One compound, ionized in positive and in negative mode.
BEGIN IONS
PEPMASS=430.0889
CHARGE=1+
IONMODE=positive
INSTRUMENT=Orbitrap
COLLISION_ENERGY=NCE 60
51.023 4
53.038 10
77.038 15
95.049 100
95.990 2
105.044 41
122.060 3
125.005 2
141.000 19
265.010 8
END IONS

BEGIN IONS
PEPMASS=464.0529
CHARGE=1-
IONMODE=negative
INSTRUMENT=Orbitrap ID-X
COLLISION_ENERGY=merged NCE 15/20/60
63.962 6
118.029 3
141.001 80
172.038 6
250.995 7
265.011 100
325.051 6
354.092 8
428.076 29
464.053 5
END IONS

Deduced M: 429.0816 from 430.0889 as [M+H]+; 429.0835 from 464.0529 as [M+Cl]-.
- Give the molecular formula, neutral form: C20H19N3O4S2
- Which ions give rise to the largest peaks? from the [M+Cl]- precursor, 428.076 C20H18N3O4S2-; 265.011 C11H9N2O2S2-; 250.995 C10H7N2O2S2-; 63.962 O2S-
- Structure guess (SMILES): CCOc1ccc(NC(=O)CSc2ccc(S(=O)(=O)c3ccccc3)nn2)cc1
- State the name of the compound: 2-{[6-(BENZENESULFONYL)PYRIDAZIN-3-YL]SULFANYL}-N-(4-ETHOXYPHENYL)ACETAMIDE
